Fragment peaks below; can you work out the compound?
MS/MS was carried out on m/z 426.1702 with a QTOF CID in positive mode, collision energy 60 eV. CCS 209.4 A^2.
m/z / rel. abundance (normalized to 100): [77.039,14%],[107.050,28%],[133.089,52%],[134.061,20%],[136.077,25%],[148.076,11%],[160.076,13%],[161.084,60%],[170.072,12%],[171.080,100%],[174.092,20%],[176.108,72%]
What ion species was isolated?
[M+H]+
State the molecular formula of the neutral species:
C22H24ClN5O2
Structure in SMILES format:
COc1cccc(N2CCC(NC(=O)c3nc(-n4nc(C)cc4C)ccc3Cl)C2)c1
